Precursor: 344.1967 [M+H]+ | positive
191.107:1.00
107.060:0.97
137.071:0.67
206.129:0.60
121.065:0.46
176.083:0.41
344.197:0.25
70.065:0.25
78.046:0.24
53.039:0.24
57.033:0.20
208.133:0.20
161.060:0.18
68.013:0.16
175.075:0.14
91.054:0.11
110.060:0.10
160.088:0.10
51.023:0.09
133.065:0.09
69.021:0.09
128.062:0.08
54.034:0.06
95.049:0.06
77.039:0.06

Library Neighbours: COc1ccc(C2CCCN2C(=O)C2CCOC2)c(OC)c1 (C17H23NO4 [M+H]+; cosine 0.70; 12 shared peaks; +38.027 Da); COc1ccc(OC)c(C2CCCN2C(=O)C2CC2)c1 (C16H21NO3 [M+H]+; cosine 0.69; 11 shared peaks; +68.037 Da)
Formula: C19H25N3O3
Fragments: 191.107 C12H15O2+; 137.071 C7H9N2O+; 107.060 C6H7N2+
Diagnostic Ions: 70.065 = pyrrolinium (proline/pyrrolidine immonium)
Smiles: COc1ccc(C2CCCN2Cc2n[nH]c3c2COCC3)c(OC)c1
Instrument: Orbitrap ID-X, MSn scans merged into one pseudo-MS2
Collision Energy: merged NCE 20/30/40/60
